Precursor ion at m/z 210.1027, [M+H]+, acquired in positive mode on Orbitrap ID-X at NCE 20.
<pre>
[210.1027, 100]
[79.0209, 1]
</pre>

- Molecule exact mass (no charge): 209.0953
- Formulas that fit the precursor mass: C13H11N3 (+0.6 ppm), C5H15N5O2S (+3.7 ppm), C10H12FN3O (-4.9 ppm)
- Molecular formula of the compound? C13H11N3
